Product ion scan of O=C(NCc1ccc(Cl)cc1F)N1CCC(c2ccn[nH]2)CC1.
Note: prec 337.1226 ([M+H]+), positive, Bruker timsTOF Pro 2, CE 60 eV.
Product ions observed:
over 30%: m/z 81.045 [C4H5N2+] 95.063 107.061 135.092 [C8H11N2+]
5 to 30%: m/z 80.050 93.058 94.065 [C6H8N+] 108.081 [C7H10N+] 119.061 120.068 [C7H8N2+] 133.077 143.006 [C7H5ClF+]
Ion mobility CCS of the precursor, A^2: 167.9
